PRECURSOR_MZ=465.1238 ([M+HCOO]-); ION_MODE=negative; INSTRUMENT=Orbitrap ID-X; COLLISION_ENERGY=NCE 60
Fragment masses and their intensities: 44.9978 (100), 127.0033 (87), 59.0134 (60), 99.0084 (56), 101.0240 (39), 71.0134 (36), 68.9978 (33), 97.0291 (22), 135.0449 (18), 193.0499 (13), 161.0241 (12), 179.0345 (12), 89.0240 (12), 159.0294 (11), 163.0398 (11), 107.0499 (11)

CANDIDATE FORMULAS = C12H25ClN4O10 (-0.8 ppm), C10H20F4N10S2 (+1.4 ppm), C17H24O12 (-2.8 ppm); 104 CHNOPSFCl formulas within 5 ppm
FORMULA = C17H24O12
FRAGMENTS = 127.0033 C5H3O4-, 59.0134 C2H3O2-, 44.9978 CHO2-
RDBE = 6
NP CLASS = Terpenoids / Monoterpenoids / Iridoids monoterpenoids
NAME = Sesamoside
SMILES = C12(O)C(C(=O)OC)=COC(OC3OC(CO)C(O)C(O)C3O)C1C1(C)OC1C2O
MAIN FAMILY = Lamiaceae
